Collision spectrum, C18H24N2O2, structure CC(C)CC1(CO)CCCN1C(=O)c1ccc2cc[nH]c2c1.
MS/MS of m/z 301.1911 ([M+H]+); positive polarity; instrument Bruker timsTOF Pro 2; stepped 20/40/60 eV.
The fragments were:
144.0450 100 C9H6NO+
116.0499 52 C8H6N+
301.1919 16 C18H25N2O2+
140.1438 13 C9H18N+
89.0390 7
283.1803 3 C18H23N2O+
Collision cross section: 173.8
